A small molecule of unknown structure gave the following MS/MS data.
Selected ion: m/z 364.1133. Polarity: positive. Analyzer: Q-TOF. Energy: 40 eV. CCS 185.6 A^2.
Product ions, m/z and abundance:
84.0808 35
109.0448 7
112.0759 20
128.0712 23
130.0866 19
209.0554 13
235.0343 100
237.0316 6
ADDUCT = [M+H]+
NEUTRAL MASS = 363.1053
PRECURSOR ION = C17H19FN3O3S+
FRAGMENTS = 237.0316 C10H9N2O3S+; 235.0343 C11H8FN2OS+; 209.0554 C10H10FN2S+; 130.0866 C6H12NO2+; 128.0712 C6H10NO2+; 112.0759 C6H10NO+; 109.0448 C7H6F+; 84.0808 C5H10N+
DIAGNOSTIC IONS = 109.0448 = fluorobenzyl; 84.0808 = tetrahydropyridinium (piperidine type)
FORMULA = C17H18FN3O3S
RDBE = 10
GROUPS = carboxylic acid, urea, benzene ring, piperidine, thiazole, aryl fluoride
SMILES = O=C(O)C1CCCN(C(=O)Nc2ncc(Cc3ccc(F)cc3)s2)C1
NAME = (3R)-1-({5-[(4-fluorophenyl)methyl]-1,3-thiazol-2-yl}carbamoyl)piperidine-3-carboxylic acid
